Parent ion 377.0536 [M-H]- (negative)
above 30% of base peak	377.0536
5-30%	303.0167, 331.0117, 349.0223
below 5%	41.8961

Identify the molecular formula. C16H15FN4O2S2. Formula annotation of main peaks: 349.0223 C14H10FN4O2S2-, 331.0117 C14H8FN4OS2-, 303.0167 C13H8FN4S2-. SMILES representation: CCOC(=O)c1sc2nc(SC)nc(Nc3ccc(F)cc3)c2c1N. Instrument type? Orbitrap ID-X. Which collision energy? 20% (normalized).
